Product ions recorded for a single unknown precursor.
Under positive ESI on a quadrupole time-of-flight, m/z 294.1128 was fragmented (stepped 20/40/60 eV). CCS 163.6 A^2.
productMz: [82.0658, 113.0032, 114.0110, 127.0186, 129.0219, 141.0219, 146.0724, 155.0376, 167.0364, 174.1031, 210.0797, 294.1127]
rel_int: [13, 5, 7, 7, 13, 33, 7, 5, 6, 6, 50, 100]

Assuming [M+H]+, subtracting the adduct gives 294.1128 - 1.0073 = 293.1055 Da for the neutral.
Of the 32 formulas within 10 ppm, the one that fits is C13H16ClN5O (+4.0 ppm, RDBE 8).
How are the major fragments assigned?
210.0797 C10H13ClN3+, loss of C3H4N2O
141.0219 C6H6ClN2+, loss of C7H11N3O
129.0219 C5H6ClN2+, loss of C8H11N3O
114.0110 C5H5ClN+, loss of C8H12N4O
82.0658 C5H8N+, loss of C8H9ClN4O
These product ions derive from Cc1noc(C2CN(c3ccncc3Cl)CCN2C)n1, molecular formula C13H16ClN5O.
